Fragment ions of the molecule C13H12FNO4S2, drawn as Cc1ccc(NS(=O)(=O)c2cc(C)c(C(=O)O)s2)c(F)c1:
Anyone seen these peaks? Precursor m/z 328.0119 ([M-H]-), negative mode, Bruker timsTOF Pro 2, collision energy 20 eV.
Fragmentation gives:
strong (>30%): 200.055 284.023
medium (5-30%): 220.060 328.012
weak (<5%): 159.966 160.973
Ion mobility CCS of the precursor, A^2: 168.7
